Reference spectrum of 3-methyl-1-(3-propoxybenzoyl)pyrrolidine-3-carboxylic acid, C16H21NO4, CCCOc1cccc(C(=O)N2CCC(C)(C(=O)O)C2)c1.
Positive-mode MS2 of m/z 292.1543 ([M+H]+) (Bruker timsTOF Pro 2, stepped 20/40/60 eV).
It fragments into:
Abundant [above 30% of base peak] at m/z 163.0765 [C10H11O2+].
Less abundant [5-30%] at m/z 292.1548 [C16H22NO4+],121.0286 [C7H5O2+],93.0336 [C6H5O+],135.0806 [C9H11O+],246.1498 [C15H20NO2+].
